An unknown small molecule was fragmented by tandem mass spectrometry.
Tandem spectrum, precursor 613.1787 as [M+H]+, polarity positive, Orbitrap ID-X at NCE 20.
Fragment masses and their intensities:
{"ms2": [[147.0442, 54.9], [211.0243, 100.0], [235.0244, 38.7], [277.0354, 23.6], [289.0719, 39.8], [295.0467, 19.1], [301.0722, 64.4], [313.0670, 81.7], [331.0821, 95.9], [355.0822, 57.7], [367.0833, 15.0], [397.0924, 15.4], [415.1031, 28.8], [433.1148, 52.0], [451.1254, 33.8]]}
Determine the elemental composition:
C27H32O16
What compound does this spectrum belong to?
Hydroxysafflor Yellow A
Assigned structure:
O=C1C(=C(O)C=Cc2ccc(O)cc2)C(O)=C(C2OC(CO)C(O)C(O)C2O)C(=O)C1(O)C1OC(CO)C(O)C(O)C1O
